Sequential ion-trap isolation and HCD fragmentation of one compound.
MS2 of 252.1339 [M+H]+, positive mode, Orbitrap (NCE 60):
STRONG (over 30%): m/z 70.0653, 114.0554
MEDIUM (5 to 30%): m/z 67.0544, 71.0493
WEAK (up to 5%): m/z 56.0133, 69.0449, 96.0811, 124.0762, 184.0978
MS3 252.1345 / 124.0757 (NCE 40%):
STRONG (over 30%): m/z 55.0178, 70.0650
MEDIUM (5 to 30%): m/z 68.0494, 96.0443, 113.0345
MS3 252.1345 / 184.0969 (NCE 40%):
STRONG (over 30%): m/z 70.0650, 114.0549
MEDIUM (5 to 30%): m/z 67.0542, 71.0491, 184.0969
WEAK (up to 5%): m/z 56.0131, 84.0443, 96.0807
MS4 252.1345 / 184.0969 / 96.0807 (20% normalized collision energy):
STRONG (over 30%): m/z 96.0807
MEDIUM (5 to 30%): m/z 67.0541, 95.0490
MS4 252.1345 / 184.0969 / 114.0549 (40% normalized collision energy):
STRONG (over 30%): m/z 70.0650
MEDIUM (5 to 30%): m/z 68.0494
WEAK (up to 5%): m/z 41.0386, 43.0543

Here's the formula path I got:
C12H18N3O3+, minus C5H8N2O2 gives C7H10NO+
C12H18N3O3+, minus C3H4N2 gives C9H14NO3+, minus C3H4O3 gives C6H10N+
C12H18N3O3+, minus C3H4N2 gives C9H14NO3+, minus C4H6O gives C5H8NO2+
Question: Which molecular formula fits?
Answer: C12H17N3O3
Question: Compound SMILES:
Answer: O=C(O)CC1CCCN1C(=O)CCn1ccnc1
Question: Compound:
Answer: 2-{1-[3-(1H-imidazol-1-yl)propanoyl]pyrrolidin-2-yl}acetic acid
